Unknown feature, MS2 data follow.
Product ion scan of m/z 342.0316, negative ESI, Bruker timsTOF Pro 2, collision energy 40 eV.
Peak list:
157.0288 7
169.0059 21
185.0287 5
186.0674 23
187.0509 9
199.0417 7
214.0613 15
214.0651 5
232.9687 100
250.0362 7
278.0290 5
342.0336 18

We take [M-H]-, so the intact neutral weighs 342.0316 + 1.0073 = 343.0389 Da.
Accurate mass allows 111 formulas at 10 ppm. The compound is C13H14ClN3O4S (-1.4 ppm, 8 rings plus double bonds).
Reading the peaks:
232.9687 C8H6ClO4S-, loss of C5H7N3
169.0059 C8H6ClO2-, loss of C5H7N3O2S
Here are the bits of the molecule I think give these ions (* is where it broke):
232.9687 *S(=O)(=O)c1cc2c(cc1Cl)OCCO2
169.0059 *c1cc2c(cc1Cl)OCCO2
The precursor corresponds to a C13H14ClN3O4S species with structure CCn1cc(NS(=O)(=O)c2cc3c(cc2Cl)OCCO3)cn1.
